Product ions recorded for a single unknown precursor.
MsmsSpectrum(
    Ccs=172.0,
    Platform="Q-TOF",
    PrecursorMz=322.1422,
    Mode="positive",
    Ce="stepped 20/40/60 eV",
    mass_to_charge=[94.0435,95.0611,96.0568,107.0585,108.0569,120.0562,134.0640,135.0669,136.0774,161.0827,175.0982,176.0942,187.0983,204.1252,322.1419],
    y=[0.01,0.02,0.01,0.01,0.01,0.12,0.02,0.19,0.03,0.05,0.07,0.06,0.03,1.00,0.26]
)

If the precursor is [M+H]+, then M = 322.1422 - 1.0073 = 321.1349 Da.
40 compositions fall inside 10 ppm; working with C16H15N7O (+3.5 ppm; RDBE 13).
Going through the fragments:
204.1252 C10H14N5+, loss of C6H2N2O
176.0942 C8H10N5+, loss of C8H6N2O
175.0982 C9H11N4+, loss of C7H5N3O
135.0669 C6H7N4+, loss of C10H9N3O
120.0562 C6H6N3+, loss of C10H10N4O
With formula C16H15N7O, the structure that explains the spectrum is c1(C(=O)N2CCC(Nc3ccc4nccn4n3)C2)cc(C#N)c[nH]1.
